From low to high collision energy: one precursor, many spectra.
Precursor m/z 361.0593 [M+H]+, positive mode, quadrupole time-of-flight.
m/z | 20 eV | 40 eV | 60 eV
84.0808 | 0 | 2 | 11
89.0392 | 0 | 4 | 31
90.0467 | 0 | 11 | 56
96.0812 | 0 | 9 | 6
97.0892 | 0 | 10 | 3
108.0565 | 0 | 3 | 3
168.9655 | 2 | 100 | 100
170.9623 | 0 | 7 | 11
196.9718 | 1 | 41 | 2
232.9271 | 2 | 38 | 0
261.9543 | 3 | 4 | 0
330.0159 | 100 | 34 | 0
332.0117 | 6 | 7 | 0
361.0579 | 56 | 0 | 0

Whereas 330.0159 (C13H17BrNO2S+) is the most intense fragment under gentle conditions, 168.9655 (C7H6Br+) prevails under harsh ones.
Fragments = 330.0159 C13H17BrNO2S+; 232.9271 C7H6BrO2S+; 168.9655 C7H6Br+; 97.0892 C6H11N+; 90.0467 C7H6+; 89.0392 C7H5+; 84.0808 C5H10N+
Formula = C14H21BrN2O2S
Smiles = CNCC1CCN(S(=O)(=O)c2cc(C)ccc2Br)CC1
